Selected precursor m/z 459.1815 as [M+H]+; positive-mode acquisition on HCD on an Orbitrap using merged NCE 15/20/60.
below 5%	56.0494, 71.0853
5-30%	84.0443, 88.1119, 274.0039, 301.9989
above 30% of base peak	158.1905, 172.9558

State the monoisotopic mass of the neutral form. 458.1739
Which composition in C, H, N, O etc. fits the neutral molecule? C22H32Cl2N2O4
Which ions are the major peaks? 301.9989 C12H10Cl2NO4+, 274.0039 C11H10Cl2NO3+, 172.9558 C7H3Cl2O+, 158.1905 C10H24N+, 88.1119 C5H14N+, 84.0443 C4H6NO+, 71.0853 C5H11+
Class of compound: Organic acids and derivatives > Carboxylic acids and derivatives > Amino acids, peptides, and analogues
Which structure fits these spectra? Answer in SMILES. CCCCCN(CCCCC)C(=O)C(CCC(=O)O)NC(=O)c1ccc(Cl)c(Cl)c1
What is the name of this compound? Lorglumide
